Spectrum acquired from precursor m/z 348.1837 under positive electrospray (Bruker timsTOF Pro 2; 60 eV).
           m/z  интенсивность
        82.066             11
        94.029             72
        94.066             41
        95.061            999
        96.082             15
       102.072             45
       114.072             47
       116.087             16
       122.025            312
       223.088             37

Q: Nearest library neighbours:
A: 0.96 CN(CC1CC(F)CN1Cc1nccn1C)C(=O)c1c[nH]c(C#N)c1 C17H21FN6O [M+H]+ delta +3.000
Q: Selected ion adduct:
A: [M+H]+
Q: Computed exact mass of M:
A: 347.1758
Q: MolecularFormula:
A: C17H22FN5O2
Q: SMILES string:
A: c1cnc(CN2CC(F)CC2CN(C)C(=O)c2ccc(O)nc2)n1C
